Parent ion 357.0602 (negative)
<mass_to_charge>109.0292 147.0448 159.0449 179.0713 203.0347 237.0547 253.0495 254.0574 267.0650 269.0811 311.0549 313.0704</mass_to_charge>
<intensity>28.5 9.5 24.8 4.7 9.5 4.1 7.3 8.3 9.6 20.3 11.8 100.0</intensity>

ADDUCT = [M-H]-
FORMULA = C18H14O8
FRAGMENTS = 313.0704 C17H13O6-; 311.0549 C17H11O6-; 269.0811 C16H13O4-; 267.0650 C16H11O4-; 203.0347 C11H7O4-; 159.0449 C10H7O2-; 147.0448 C9H7O2-; 109.0292 C6H5O2-
INSTRUMENT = Orbitrap ID-X
COLLISION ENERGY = stepped or merged NCE 15/20/60
